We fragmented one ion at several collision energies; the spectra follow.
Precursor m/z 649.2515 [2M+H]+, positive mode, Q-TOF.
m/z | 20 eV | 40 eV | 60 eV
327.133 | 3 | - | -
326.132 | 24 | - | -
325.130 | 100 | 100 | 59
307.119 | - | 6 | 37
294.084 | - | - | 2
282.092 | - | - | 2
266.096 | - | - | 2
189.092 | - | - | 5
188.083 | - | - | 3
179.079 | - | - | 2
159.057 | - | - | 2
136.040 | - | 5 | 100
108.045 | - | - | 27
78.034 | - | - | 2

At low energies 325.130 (C17H17N4O3+) dominates the spectrum; 136.040 (C7H6NO2+) does so at high energies.
Fragments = 325.130 C17H17N4O3+, 307.119 C17H15N4O2+, 136.040 C7H6NO2+, 108.045 C6H6NO+
Formula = C17H16N4O3
Smiles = CN(Cc1nc2ccccc2c(=O)[nH]1)C(=O)c1ccn(C)c(=O)c1
